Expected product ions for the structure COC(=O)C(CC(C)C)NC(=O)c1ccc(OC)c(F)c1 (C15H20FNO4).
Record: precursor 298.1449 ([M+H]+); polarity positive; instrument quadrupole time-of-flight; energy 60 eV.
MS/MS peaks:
74.0156: 8 / 75.0233: 23 / 77.0390: 49 / 82.0219: 6 / 92.0265: 3 / 95.0300: 100 / 97.0453: 15 / 110.0171: 53 / 125.0409: 38 / 153.0356: 36
Collision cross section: 168.6
